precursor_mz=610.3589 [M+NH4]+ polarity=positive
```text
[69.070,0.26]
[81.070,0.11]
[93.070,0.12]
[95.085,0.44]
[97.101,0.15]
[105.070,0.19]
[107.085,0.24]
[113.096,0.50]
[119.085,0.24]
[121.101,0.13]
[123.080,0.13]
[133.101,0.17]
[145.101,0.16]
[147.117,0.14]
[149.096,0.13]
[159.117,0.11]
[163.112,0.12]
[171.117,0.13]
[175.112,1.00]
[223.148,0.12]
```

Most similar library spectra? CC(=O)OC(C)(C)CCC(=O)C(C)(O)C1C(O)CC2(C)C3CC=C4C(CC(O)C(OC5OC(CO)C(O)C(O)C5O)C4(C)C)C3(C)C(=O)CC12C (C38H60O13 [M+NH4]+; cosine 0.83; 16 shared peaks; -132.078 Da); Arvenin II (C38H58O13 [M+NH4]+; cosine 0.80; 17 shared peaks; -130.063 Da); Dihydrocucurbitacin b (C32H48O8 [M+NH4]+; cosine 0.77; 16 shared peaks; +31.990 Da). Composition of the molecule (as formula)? C32H48O10. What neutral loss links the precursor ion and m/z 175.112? C20H37NO9. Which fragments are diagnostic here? 69.070 = prenyl cation. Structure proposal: C(C(=O)O)C1C(C(C)(C)C(=O)O)=CCC2C1(C)C(=O)CC1(C)C(C(C)(O)C(=O)CCC(C)(C)OC(C)=O)C(O)CC21C. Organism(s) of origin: Trichosanthes cucumeroides. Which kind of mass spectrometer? Orbitrap ID-X. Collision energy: NCE 60.
